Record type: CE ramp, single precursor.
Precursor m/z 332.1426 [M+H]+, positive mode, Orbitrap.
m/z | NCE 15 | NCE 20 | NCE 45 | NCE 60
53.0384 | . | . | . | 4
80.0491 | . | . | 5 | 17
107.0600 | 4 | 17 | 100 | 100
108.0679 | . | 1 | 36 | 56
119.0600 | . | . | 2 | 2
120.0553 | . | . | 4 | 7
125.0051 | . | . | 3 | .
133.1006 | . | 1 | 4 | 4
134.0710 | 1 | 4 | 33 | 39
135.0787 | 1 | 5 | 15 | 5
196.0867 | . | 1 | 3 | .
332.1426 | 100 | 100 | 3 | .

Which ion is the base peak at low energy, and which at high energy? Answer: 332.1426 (C17H22N3O2S+) and 107.0600 (C6H7N2+), respectively.
What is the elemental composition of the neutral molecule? C17H21N3O2S. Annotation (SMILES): Cc1cc(C)c(C)c(S(=O)(=O)N2CCc3ncncc3C2)c1C.
